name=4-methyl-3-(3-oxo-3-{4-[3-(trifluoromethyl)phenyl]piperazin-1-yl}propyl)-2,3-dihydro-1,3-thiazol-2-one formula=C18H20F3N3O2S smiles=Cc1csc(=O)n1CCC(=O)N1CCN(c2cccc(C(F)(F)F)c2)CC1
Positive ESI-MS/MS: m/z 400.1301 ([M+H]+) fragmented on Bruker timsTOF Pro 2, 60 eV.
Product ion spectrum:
[73.0109,4%], [100.0219,20%] "C4H6NS+", [116.0169,100%] "C4H6NOS+", [118.0125,5%], [128.0171,12%], [170.0271,7%] "C7H8NO2S+", [172.0374,3%] "C8H5F3N+", [188.0685,23%] "C9H9F3N+", [200.0689,2%] "C10H9F3N+", [229.0944,3%] "C11H12F3N2+", [231.1106,16%] "C11H14F3N2+", [242.0791,3%] "C12H11F3NO+"
Collision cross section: 183.6
